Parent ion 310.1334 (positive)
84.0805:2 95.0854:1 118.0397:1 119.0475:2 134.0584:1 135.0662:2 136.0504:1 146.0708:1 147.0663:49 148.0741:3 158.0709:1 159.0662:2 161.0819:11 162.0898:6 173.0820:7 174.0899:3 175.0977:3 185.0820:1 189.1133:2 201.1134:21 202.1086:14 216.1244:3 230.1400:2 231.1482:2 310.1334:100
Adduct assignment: [M+H]+
What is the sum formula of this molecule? C13H19N5O2S
Assigned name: N-methyl-N-(1-{7H-pyrrolo[2,3-d]pyrimidin-4-yl}piperidin-4-yl)methanesulfonamide
Elucidated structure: CN(C1CCN(c2ncnc3[nH]ccc23)CC1)S(C)(=O)=O
Instrument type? Orbitrap ID-X
CE: stepped or merged NCE 20/45/60
